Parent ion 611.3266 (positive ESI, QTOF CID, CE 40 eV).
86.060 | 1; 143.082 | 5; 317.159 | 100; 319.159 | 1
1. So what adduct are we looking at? [2M+Na]+
2. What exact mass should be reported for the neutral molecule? 294.1692
3. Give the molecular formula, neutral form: C14H22N4O3
4. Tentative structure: NC(=O)C1COCCN1Cc1noc(C2CCCCC2)n1
